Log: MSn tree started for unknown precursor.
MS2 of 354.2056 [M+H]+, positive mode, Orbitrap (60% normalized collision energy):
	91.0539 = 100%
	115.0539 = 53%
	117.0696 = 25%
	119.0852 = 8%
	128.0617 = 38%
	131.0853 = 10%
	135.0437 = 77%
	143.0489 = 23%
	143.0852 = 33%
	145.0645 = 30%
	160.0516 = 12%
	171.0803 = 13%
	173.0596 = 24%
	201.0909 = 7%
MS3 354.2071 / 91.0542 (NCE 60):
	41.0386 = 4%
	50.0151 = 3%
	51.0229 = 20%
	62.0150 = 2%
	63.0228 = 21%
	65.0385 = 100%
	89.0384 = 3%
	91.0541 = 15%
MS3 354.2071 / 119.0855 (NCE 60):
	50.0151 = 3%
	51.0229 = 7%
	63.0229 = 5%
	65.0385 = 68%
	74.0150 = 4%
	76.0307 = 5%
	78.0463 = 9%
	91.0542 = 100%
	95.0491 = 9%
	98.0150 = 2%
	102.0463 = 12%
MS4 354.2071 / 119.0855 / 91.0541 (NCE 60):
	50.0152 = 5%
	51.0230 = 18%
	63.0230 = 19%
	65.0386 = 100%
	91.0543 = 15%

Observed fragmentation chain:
C22H28NO3+, minus C15H21NO3 gives C7H7+
C22H28NO3+, minus C13H17NO3 gives C9H11+, minus C2H4 gives C7H7+
- MolecularFormula: C22H27NO3
- Any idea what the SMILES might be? C1CC(CNCC(C)c2ccccc2)(c2ccc3c(c2)OCO3)CCO1
